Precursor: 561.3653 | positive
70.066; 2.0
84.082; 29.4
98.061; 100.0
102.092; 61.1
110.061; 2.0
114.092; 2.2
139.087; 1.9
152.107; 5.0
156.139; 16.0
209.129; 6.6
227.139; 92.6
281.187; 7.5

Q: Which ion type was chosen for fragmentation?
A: [2M+H]+
Q: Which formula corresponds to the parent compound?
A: C15H24N2O3
Q: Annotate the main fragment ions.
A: 281.187 C15H25N2O3+; 227.139 C11H19N2O3+; 209.129 C11H17N2O2+; 156.139 C9H18NO+; 152.107 C9H14NO+; 102.092 C5H12NO+; 98.061 C5H8NO+; 84.082 C5H10N+
Q: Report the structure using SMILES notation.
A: C1CC1COC1CCN(C(=O)C2CCCC(=O)N2)CC1
Q: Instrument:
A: Bruker timsTOF Pro 2
Q: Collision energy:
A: 60 eV
Q: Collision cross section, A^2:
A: 230.4
